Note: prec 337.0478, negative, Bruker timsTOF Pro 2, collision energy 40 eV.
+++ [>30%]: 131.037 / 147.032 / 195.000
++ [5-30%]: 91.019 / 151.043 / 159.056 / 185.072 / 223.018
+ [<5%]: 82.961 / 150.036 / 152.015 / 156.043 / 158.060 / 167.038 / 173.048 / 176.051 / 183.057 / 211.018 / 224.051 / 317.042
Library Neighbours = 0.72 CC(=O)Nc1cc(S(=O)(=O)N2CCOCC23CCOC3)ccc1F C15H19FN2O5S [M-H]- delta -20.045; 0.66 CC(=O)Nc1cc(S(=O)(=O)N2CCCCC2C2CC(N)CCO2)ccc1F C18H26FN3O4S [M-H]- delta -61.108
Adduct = [M-H]-
Candidate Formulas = C12H13F3N2O4S (+0.8 ppm), C10H16ClF4N2O2P (-6.9 ppm), C18H11FN2O2S (+7.5 ppm), C15H15ClF4S (+9.4 ppm), C7H11ClF4N6O3 (+9.9 ppm); 124 CHNOPSFCl formulas within 10 ppm
Formula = C12H13F3N2O4S
Precursor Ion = C12H12F3N2O4S-
Smiles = CC(=O)Nc1ccc(S(=O)(=O)N2CC(OC(F)F)C2)cc1F
